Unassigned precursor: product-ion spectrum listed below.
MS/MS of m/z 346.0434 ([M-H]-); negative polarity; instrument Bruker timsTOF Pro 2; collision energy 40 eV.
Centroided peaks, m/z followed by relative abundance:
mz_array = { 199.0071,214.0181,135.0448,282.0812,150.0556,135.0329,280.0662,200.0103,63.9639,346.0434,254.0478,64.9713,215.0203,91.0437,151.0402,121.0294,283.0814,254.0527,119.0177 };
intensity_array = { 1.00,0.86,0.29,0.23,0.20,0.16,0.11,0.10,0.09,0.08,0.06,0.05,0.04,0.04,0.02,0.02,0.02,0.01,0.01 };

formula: C13H17NO6S2
name: methyl 3-{[(1,1-dioxo-1lambda6-thiolan-3-yl)methyl]sulfamoyl}benzoate
smiles: COC(=O)c1cccc(S(=O)(=O)NCC2CCS(=O)(=O)C2)c1
